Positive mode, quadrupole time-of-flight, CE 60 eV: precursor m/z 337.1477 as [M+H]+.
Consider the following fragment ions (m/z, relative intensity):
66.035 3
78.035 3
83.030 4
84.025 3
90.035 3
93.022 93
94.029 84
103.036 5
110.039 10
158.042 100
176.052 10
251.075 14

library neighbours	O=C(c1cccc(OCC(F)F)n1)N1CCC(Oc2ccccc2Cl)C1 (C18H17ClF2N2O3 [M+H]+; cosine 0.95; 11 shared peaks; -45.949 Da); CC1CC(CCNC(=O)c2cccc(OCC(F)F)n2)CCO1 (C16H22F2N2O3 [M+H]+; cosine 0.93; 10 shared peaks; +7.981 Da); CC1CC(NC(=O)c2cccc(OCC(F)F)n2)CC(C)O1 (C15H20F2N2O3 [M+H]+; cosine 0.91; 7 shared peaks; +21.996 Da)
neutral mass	336.1398
formula	C16H18F2N4O2
fragments	251.075 C11H9F2N4O+, 158.042 C7H6F2NO+, 110.039 C6H5FN+, 83.030 C2H5F2O+
smiles	CC(C1CC1)n1cc(NC(=O)c2cccc(OCC(F)F)n2)cn1
